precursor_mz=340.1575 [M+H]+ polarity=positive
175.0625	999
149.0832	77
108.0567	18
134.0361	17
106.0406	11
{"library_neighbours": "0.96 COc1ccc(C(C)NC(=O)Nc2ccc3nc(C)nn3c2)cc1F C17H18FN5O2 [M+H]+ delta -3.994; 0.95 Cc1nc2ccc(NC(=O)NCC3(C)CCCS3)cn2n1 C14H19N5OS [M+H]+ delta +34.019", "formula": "C18H18FN5O", "fragments": "175.0625 C8H7N4O+", "smiles": "Cc1nc2ccc(NC(=O)NC3CC(c4cccc(F)c4)C3)cn2n1", "name": "1-{2-methyl-[1,2,4]triazolo[1,5-a]pyridin-6-yl}-3-[(1r,3r)-3-(3-fluorophenyl)cyclobutyl]urea", "instrument": "Bruker timsTOF Pro 2", "collision_energy": "40 eV", "ccs": "193.2"}
